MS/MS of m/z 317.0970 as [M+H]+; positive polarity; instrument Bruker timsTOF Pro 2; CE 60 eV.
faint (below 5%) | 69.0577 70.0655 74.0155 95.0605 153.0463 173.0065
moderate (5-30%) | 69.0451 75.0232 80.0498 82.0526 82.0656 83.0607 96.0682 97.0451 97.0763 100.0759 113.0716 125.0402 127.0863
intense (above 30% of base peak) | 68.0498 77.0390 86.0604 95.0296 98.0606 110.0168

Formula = C13H17FN2O4S
Smiles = O=S(=O)(c1ccc(F)c(OC)c1)N1CCOC2CNCC21
